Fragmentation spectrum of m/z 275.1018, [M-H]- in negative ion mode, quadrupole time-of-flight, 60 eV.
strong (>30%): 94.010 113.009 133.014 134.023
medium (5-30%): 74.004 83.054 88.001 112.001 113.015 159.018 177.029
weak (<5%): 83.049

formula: C12H15F3N2O2
smiles: O=C(NCC1CCCC1O)c1ccc(C(F)(F)F)[nH]1
